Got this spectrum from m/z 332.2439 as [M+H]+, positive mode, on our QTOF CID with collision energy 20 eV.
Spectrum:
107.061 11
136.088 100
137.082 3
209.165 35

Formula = C18H29N5O
Fragments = 209.165 C12H21N2O+; 136.088 C7H10N3+; 107.061 C6H7N2+
Name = 1-cyclohexyl-3-[methyl({4H,5H,6H,7H-pyrazolo[1,5-a]pyrazin-3-yl}methyl)amino]pyrrolidin-2-one
Smiles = N1CCn2ncc(CN(C)C3CCN(C4CCCCC4)C3=O)c2C1
